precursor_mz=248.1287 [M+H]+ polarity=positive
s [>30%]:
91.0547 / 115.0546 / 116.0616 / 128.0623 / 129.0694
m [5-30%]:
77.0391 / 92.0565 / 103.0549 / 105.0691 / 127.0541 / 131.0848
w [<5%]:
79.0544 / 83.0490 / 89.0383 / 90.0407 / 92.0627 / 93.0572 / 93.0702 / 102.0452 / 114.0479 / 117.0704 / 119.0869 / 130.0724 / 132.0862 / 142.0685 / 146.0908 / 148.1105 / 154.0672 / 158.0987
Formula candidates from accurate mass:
C7H17N7OS (-0.4 ppm), C11H18FNO4 (-2.3 ppm), C14H17NO3 (+2.3 ppm), C9H18ClN5O (+5.8 ppm), C7H14FN7O2 (+8.6 ppm); 9 CHNOPSFCl formulas within 10 ppm
Which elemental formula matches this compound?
C14H17NO3
Major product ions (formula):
128.0623 C10H8+; 127.0541 C10H7+; 115.0546 C9H7+; 103.0549 C8H7+; 91.0547 C7H7+
Interpret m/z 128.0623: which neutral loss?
C4H10NO3
Fingerprint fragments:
91.0547 = benzyl/tropylium, 77.0391 = phenyl
Suggested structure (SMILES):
CCN1C(=O)CC(C(=O)O)C1c1cccc(C)c1
Instrument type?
Bruker timsTOF Pro 2
Energy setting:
60 eV
CCS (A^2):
158.2
